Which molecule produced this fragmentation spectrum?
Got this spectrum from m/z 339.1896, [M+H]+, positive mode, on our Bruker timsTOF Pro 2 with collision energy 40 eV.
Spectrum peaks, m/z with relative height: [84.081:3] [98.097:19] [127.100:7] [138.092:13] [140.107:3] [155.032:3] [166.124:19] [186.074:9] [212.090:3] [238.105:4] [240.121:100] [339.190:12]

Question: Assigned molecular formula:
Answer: C15H25F3N2O3
Question: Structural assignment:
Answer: O=C1CCCCN1C1CCN(CC(O)COCC(F)(F)F)CC1
